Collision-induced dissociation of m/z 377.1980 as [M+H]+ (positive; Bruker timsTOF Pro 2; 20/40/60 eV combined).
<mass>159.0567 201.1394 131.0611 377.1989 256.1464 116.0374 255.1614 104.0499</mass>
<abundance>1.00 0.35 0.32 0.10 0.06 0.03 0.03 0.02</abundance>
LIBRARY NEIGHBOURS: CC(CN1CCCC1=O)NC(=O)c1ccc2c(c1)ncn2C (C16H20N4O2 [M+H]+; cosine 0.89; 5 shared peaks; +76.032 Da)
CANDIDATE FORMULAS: C22H24N4O2 (+2.1 ppm), C14H28F4N4OS (-3.4 ppm), C10H30FN8O2PS (-7.1 ppm); 70 CHNOPSFCl formulas within 10 ppm
FORMULA: C22H24N4O2
SMILES: Cn1cnc2cc(C(=O)N3CCCCC3CNC(=O)c3ccccc3)ccc21
